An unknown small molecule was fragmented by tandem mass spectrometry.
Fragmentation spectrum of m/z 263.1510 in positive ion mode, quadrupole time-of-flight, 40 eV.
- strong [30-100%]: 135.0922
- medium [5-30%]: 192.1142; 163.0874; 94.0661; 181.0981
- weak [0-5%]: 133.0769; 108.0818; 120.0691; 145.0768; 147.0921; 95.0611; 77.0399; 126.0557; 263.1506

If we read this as [M+H]+, the neutral should be 263.1510 - 1.0073 = 262.1437 Da.
The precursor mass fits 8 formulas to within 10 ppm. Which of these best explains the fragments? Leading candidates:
C10H19FN4O3 -1.5 ppm, 8%
C13H18N4O2 +2.9 ppm, 99%
C8H19ClN8 +6.1 ppm, 30%
Going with C13H18N4O2 here - most fragments fit it, +2.9 ppm off, RDBE 7.
Assign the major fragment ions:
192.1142 C10H14N3O+, loss of C3H5NO
181.0981 C9H13N2O2+, loss of C4H6N2
163.0874 C9H11N2O+, loss of C4H8N2O
135.0922 C8H11N2+, loss of C5H8N2O2
133.0769 C8H9N2+, loss of C5H10N2O2
94.0661 C6H8N+, loss of C7H11N3O2
Assigned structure C1N(C)C(=O)CN1C(=O)C1CCc2cnn(C)c2C1; molecular formula C13H18N4O2.
